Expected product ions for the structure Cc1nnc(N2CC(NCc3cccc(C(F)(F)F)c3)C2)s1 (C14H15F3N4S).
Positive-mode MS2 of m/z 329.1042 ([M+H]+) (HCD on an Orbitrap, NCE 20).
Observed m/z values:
+++ above 30% of base peak	329.104
++ 5-30%	128.028, 154.043, 159.042, 214.084
+ below 5%	116.028, 142.043
